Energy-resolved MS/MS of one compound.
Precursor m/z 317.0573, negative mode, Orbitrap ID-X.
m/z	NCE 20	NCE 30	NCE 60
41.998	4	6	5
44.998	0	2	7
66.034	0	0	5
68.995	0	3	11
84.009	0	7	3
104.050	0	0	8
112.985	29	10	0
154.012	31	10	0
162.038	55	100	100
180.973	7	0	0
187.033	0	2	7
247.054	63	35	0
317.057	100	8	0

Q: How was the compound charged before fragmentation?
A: [M-H]-
Q: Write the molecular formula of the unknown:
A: C13H13F3N2O2S
Q: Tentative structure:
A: Cc1ccc(-c2c[nH]cc2C(=O)NCC(O)C(F)(F)F)s1
